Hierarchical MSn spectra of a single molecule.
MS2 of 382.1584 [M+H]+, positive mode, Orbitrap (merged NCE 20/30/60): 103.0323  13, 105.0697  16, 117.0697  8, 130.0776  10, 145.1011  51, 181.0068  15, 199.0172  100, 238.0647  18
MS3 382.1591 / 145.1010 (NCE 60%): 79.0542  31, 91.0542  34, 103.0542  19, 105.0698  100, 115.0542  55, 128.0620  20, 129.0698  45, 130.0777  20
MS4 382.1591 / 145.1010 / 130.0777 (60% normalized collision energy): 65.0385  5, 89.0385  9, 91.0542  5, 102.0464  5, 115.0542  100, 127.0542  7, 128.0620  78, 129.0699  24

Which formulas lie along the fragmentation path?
C21H24N3O2S+, minus C10H11N3O2S gives C11H13+, minus CH3 gives C10H10+
FORMULA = C21H23N3O2S
SMILES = Cc1ccccc1C1CC(N(C(=O)c2cnc3n(c2=O)CCS3)C2CC2)C1
